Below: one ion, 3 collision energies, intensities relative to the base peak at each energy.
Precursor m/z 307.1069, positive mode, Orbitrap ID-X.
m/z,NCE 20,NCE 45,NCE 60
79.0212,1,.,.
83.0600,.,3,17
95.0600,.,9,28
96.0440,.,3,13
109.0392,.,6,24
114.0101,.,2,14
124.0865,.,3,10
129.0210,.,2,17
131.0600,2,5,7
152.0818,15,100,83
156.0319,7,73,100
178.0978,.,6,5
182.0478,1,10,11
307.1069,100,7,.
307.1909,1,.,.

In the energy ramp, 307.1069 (C13H16ClN6O+) starts as the base peak and 156.0319 (C6H7ClN3+) ends as it.
Give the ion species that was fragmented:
[M+H]+
What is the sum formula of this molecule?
C13H15ClN6O
Structure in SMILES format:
COc1ccnc(N2CCN(c3ncc(Cl)cn3)CC2)n1
